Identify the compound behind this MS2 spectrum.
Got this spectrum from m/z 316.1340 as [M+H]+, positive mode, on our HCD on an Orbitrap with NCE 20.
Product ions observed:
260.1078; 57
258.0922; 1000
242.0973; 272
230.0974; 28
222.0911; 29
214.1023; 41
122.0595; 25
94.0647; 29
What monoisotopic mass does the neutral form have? 315.1271
Can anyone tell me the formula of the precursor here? C18H19FNO3+
MS2 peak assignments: 260.1078 C15H15FNO2+, 258.0922 C15H13FNO2+, 242.0973 C15H13FNO+, 214.1023 C14H13FN+
Neutral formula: C18H18FNO3
Structure, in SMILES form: O=C(Cc1ccc(F)cc1)Nc1cccc(C2OCCCO2)c1
Best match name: N-[3-(1,3-dioxan-2-yl)phenyl]-2-(4-fluorophenyl)acetamide
